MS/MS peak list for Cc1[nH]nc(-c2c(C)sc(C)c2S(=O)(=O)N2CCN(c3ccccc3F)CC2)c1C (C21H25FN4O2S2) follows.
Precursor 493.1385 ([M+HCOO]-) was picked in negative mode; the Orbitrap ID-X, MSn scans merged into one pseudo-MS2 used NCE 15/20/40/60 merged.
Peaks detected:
intense [>30%]: m/z 205.080 / 447.133
moderate [5-30%]: m/z 44.998 / 64.970 / 110.041 / 171.093 / 179.099 / 190.057 / 203.065 / 204.072 / 212.119 / 219.059 / 246.107 / 269.042 / 280.942 / 310.068
